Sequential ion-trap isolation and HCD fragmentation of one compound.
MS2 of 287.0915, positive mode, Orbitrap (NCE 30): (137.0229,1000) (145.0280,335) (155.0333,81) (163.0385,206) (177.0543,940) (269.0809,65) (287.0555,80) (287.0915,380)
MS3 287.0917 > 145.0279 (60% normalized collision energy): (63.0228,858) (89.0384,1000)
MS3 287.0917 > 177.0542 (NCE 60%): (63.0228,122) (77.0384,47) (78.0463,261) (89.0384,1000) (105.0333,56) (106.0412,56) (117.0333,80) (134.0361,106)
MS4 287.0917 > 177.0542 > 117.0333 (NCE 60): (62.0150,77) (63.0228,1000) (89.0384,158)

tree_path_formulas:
C16H15O5+ -(C7H10O3)-> C9H5O2+
C16H15O5+ -(C6H6O2)-> C10H9O3+ -(C2H4O2)-> C8H5O+
{"adduct": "[M+H]+", "formula": "C16H14O5", "class": "Phenylpropanoids and polyketides > Linear 1,3-diarylpropanoids", "name": "Homobutein", "smiles": "COc1cc(C=CC(=O)c2ccc(O)cc2O)ccc1O", "main_family": "Fabaceae"}
